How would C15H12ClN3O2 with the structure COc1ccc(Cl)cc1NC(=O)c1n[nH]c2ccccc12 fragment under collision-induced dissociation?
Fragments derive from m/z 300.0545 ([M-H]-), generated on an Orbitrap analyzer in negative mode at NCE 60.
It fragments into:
{"peakList": [[41.0144, 4.2], [41.9984, 3.3], [117.0460, 100.0], [132.0094, 2.2], [140.9989, 93.1], [167.9860, 60.7], [204.0459, 3.7], [232.0521, 15.2], [240.0234, 4.5], [268.0287, 24.5]]}
